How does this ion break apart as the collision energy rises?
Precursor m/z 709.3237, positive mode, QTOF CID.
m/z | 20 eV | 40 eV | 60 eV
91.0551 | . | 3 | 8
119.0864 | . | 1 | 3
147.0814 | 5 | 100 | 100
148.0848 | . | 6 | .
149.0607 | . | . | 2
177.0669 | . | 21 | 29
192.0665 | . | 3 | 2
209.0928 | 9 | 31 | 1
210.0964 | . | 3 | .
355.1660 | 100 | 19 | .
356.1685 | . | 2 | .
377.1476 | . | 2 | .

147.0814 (C10H11O+) becomes the base peak at high energy, while 355.1660 (C20H23N2O4+) holds that role at low energy.
Q: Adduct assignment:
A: [2M+H]+
Q: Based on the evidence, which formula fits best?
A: C20H22N2O4
Q: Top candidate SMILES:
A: C(=O)(OC)c1cccc(CNC(=O)NC2CC(C)Oc3ccccc32)c1
